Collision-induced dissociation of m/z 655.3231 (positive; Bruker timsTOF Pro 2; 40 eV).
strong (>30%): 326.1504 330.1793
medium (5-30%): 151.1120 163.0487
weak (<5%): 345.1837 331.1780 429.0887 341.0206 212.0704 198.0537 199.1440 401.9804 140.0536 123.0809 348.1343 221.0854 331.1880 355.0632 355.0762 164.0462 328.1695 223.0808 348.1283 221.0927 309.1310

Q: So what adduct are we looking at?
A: [2M+H]+
Q: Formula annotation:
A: C18H21N3O3
Q: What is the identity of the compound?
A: 1'-{7-methoxyimidazo[1,2-a]pyridine-3-carbonyl}-hexahydrospiro[cyclobutane-1,3'-furo[3,4-b]pyrrole]
Q: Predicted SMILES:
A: COc1ccn2c(C(=O)N3CC4(CCC4)C4COCC43)cnc2c1
